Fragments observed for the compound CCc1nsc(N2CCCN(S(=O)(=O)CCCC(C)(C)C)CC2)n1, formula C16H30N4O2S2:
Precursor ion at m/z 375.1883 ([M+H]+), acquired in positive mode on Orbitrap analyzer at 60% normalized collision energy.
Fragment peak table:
213.117 11
157.067 18
156.059 18
115.032 17
83.073 31
82.065 27
68.049 23
57.070 100
